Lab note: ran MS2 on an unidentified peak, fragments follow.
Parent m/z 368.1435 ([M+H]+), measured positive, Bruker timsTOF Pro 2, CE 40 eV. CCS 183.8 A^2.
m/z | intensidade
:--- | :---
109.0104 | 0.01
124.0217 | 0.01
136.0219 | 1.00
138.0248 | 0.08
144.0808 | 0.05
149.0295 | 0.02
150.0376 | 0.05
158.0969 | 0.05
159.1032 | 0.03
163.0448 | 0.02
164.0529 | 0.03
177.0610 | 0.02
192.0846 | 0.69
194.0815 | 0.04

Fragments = 192.0846 C11H14NS+, 164.0529 C9H10NS+, 158.0969 C11H12N+, 150.0376 C8H8NS+, 144.0808 C10H10N+, 136.0219 C7H6NS+
Formula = C20H21N3O2S
Groups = methoxy, aniline nitrogen, thioether, benzene ring
Smiles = COc1ccccc1-c1nnc(CN2c3ccccc3SC(C)C2C)o1
Name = 4-{[5-(2-methoxyphenyl)-1,3,4-oxadiazol-2-yl]methyl}-2,3-dimethyl-3,4-dihydro-2H-1,4-benzothiazine
